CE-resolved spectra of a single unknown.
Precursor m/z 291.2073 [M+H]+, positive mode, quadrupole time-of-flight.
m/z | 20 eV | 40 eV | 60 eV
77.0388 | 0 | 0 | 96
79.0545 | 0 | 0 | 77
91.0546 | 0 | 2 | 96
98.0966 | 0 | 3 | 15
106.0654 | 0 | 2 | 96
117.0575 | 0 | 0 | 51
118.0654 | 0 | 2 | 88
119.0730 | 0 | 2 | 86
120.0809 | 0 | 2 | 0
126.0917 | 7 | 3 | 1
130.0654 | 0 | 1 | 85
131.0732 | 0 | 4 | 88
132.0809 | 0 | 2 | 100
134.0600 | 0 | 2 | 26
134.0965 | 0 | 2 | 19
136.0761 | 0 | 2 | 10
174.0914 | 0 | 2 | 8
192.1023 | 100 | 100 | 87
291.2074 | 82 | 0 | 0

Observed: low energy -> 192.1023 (C11H14NO2+) base peak; high energy -> 132.0809 (C9H10N+) base peak.
FRAGMENTS: 192.1023 C11H14NO2+; 134.0965 C9H12N+; 134.0600 C8H8NO+; 132.0809 C9H10N+; 131.0732 C9H9N+; 130.0654 C9H8N+; 119.0730 C8H9N+; 118.0654 C8H8N+
FORMULA: C17H26N2O2
SMILES: c1(C(=O)N2CCCCC2C)ccc(NCCCO)c(C)c1
NAME: 3-{[2-methyl-4-(2-methylpiperidine-1-carbonyl)phenyl]amino}propan-1-ol
